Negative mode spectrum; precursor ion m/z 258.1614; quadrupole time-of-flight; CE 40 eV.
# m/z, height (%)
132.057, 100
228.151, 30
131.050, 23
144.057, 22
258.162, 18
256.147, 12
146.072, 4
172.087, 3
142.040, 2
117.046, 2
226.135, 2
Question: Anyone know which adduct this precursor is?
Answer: [M-H]-
Question: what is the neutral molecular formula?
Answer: C15H21N3O
Question: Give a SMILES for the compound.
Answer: c1ccc2nc(N3CCCC(CC)(CO)C3)[nH]c2c1
